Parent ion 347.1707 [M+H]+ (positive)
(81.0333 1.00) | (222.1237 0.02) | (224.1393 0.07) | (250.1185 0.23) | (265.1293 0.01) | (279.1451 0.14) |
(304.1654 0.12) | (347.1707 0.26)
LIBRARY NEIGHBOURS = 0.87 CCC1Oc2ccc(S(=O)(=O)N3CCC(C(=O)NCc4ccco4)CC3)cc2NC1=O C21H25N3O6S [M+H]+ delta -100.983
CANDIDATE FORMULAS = C15H30ClF2O2P (-1.7 ppm), C17H22N4O4 (-2.0 ppm), C8H21F3N10S (+3.1 ppm); 28 CHNOPSFCl formulas within 5 ppm
FORMULA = C17H22N4O4
GROUPS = urea, piperidine, furan
SMILES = O=C(NCc1ccco1)N1CCCC(OCc2nc(C3CC3)no2)C1
NAME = 3-[(3-CYCLOPROPYL-1,2,4-OXADIAZOL-5-YL)METHOXY]-N-[(FURAN-2-YL)METHYL]PIPERIDINE-1-CARBOXAMIDE
INSTRUMENT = Orbitrap ID-X
COLLISION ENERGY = NCE 15%
